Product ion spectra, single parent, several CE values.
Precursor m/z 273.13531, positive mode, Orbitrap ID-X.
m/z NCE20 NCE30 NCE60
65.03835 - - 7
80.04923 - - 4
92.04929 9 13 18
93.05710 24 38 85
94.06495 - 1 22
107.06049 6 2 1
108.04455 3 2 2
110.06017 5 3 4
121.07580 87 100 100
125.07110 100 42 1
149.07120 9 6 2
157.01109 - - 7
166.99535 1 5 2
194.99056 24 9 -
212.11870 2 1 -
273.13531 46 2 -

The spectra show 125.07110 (C6H9N2O+) as the strongest signal at low energy, with 121.07580 (C7H9N2+) taking its place at high energy.
1. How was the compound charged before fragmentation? [M+H]+
2. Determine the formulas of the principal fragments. 125.07110 C6H9N2O+, 121.07580 C7H9N2+, 94.06495 C6H8N+, 93.05710 C6H7N+, 92.04929 C6H6N+
3. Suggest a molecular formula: C14H16N4O2
4. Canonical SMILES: O=C(NOCc1cccnc1)C1CCCc2cn[nH]c21
